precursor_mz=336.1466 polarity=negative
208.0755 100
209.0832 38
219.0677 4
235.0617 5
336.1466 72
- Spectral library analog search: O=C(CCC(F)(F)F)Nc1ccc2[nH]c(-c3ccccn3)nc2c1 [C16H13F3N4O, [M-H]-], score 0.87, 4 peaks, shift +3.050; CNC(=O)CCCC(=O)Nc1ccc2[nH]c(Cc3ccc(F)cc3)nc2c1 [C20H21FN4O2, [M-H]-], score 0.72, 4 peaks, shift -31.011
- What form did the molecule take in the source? [M-H]-
- Exact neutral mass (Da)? 337.1539
- Write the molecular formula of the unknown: C18H19N5O2
- Which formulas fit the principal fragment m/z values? 235.0617 C13H7N4O-; 209.0832 C12H9N4-; 208.0755 C12H8N4-
- Groups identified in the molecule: amide, primary amine, benzene ring, pyridine, imidazole
- Translate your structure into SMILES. C1(N)(C(=O)Nc2ccc3nc(-c4ccccn4)[nH]c3c2)CCOCC1
- Which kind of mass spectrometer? Orbitrap ID-X, MSn scans merged into one pseudo-MS2
- Energy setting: stepped or merged NCE 20/40/60
